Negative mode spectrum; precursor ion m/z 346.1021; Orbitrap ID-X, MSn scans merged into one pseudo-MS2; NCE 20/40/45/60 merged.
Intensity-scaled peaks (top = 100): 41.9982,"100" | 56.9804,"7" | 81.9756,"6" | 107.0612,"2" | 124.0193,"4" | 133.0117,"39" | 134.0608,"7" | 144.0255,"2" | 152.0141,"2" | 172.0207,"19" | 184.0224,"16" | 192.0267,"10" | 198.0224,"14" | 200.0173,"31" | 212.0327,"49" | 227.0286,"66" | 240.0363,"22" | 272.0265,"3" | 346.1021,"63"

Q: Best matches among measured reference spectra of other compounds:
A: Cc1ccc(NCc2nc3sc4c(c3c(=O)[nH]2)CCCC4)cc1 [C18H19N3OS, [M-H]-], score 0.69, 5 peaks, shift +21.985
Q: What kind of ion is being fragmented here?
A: [M-H]-
Q: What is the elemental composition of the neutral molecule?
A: C20H17N3OS
Q: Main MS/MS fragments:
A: 240.0363 C13H8N2OS-; 227.0286 C12H7N2OS-; 41.9982 CNO-
Q: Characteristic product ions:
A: 41.9982 = cyanate
Q: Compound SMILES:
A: Cc1cccc(NCc2nc3scc(-c4ccccc4)c3c(=O)[nH]2)c1
